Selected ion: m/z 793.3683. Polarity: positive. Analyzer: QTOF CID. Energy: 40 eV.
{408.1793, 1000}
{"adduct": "[2M+Na]+", "formula": "C22H27NO5", "rdbe": "10"}
